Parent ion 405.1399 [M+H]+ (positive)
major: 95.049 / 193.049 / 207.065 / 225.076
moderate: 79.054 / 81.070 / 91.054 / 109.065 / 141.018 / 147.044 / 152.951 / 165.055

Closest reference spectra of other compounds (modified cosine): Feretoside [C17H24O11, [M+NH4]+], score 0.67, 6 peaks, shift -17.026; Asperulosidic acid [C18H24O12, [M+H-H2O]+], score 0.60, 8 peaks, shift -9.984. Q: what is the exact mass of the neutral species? 404.1319. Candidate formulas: C17H24O11 (+1.9 ppm), C11H26ClN6O6P (-3.4 ppm), C16H25ClF4N2OS (+3.5 ppm), C19H24N4O2S2 (-3.6 ppm); 84 CHNOPSFCl formulas within 5 ppm. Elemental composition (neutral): C17H24O11. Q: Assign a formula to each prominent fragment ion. 225.076 C11H13O5+, 207.065 C11H11O4+, 193.049 C10H9O4+, 165.055 C9H9O3+, 109.065 C7H9O+, 95.049 C6H7O+, 91.054 C7H7+, 81.070 C6H9+. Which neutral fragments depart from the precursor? C6H12O6 (a hexose) to 225.076. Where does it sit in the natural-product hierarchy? Terpenoids; Monoterpenoids; Iridoids monoterpenoids. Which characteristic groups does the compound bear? ester, ketone, alcohol, methoxy, glycoside. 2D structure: COC(=O)C1=COC(OC2OC(CO)C(O)C(O)C2O)C2C(C)CC(=O)C12O. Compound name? Hastatoside. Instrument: Orbitrap ID-X. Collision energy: merged NCE 20/30/60.
